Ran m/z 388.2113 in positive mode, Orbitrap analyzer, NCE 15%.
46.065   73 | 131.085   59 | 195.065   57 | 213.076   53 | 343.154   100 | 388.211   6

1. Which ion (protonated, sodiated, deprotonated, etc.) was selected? [M+H]+
2. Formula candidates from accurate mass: C17H30ClN5O3 (+0.8 ppm), C22H29NO5 (-1.4 ppm), C12H31Cl2N9O (+3.0 ppm), C15H34NO8P (+4.7 ppm); 29 CHNOPSFCl formulas within 5 ppm
3. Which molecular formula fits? C22H29NO5
4. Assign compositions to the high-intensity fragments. 343.154 C20H23O5+; 131.085 C10H11+; 46.065 C2H8N+
5. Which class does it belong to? Benzoic acids and derivatives
6. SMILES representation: CCC(COC(=O)c1cc(OC)c(OC)c(OC)c1)(c1ccccc1)N(C)C
